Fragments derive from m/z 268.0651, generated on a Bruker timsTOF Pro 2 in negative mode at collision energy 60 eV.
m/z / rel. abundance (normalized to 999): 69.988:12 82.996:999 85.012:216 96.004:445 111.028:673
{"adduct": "[M-H]-", "formula": "C12H15NO4S", "groups": "carboxylic acid, amide, morpholine, thiophene", "smiles": "CCc1ccsc1C(=O)N1CCOCC1C(=O)O"}
